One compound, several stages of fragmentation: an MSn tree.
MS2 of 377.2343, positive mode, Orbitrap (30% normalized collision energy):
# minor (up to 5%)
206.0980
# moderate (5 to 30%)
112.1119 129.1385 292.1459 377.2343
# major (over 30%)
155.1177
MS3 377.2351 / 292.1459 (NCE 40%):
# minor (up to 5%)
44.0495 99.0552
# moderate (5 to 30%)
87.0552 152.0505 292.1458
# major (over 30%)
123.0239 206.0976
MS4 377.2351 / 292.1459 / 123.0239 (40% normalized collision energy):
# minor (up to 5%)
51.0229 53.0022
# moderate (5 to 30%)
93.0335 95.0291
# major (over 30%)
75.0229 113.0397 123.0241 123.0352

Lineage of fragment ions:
C20H30FN4O2+, minus C5H11N gives C15H19FN3O2+, minus C8H15N3O gives C7H4FO+
What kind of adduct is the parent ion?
[M+H]+
What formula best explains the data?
C20H29FN4O2
Output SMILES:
O=C(NCCN1CCCCC1)NC1CCN(C(=O)c2ccccc2F)CC1
